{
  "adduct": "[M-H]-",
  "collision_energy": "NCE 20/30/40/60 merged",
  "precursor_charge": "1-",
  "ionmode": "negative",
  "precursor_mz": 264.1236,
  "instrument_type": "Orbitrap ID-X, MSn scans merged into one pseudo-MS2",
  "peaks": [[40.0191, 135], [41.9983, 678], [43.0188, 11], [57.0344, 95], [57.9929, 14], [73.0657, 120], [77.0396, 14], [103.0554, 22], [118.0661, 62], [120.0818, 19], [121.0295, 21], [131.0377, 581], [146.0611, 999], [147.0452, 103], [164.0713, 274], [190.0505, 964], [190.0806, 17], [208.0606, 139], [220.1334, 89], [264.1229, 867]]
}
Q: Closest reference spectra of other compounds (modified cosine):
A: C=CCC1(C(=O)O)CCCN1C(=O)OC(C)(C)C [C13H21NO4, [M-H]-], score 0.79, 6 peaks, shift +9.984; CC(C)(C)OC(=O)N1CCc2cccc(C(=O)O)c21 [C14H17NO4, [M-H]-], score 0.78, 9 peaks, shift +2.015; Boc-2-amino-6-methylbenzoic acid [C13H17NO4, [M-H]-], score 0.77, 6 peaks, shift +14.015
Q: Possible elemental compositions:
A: C9H20ClN5O2 (+1.2 ppm), C8H20N5O3P (+1.9 ppm), C14H19NO4 (-2.0 ppm), C15H20FNS (+3.1 ppm); 7 CHNOPSFCl formulas within 5 ppm
Q: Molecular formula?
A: C14H19NO4
Q: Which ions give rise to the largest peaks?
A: 208.0606 C10H10NO4-; 190.0505 C10H8NO3-; 164.0713 C9H10NO2-; 146.0611 C9H8NO-; 131.0377 C8H5NO-; 73.0657 C4H9O-; 41.9983 CNO-; 40.0191 C2H2N-
Q: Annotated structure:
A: CC(NC(=O)OC(C)(C)C)c1cccc(C(=O)O)c1
Q: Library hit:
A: (S)-3-(1-TERT-BUTOXYCARBONYLAMINO-ETHYL)-BENZOIC ACID
